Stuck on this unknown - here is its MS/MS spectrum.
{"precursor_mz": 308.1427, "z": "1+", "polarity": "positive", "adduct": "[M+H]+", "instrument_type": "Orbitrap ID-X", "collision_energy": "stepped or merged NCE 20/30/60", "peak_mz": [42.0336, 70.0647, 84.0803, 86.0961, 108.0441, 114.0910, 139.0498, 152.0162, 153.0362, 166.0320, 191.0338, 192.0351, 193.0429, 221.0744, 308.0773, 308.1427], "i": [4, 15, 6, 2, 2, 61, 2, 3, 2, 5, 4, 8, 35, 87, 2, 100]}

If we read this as [M+H]+, the neutral should be 308.1427 - 1.0073 = 307.1354 Da.
5 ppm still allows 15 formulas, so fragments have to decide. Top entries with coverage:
C15H21N3O2S -0.1 ppm, 98%
C14H23ClFNO3 +1.2 ppm, 94%
C13H23FNO4P +1.8 ppm, 93%
C8H18FN9OS +4.9 ppm, 99%
Equal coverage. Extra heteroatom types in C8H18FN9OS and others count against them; C15H21N3O2S stands (-0.1 ppm, RDBE 7).
Product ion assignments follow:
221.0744 C11H13N2OS+, loss of morpholine (C4H9NO)
193.0429 C9H9N2OS+, loss of C6H13NO
192.0351 C9H8N2OS+, loss of C6H14NO
166.0320 C8H8NOS+, loss of C7H14N2O
114.0910 C6H12NO+, loss of C9H10N2OS
84.0803 C5H10N+, loss of C10H12N2O2S
70.0647 C4H8N+, loss of C11H14N2O2S
Likely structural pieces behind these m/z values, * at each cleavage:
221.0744 *CCNc1nc2ccc(OCC)cc2s1
193.0429 *Nc1nc2ccc(OCC)cc2s1
192.0351 *Nc1nc2ccc(OCC)cc2s1
166.0320 *COc1ccc2nc(*)sc2c1
The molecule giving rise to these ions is CCOc1ccc2nc(NCCN3CCOCC3)sc2c1 (C15H21N3O2S).
